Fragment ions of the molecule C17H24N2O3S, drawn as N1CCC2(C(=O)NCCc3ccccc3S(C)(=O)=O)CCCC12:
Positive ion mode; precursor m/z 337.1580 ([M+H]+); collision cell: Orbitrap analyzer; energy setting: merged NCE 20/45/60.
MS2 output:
81.0697 / 6
82.0649 / 9
104.0619 / 5
110.0963 / 100
156.1020 / 4
183.0476 / 17
200.0741 / 5
337.1581 / 45
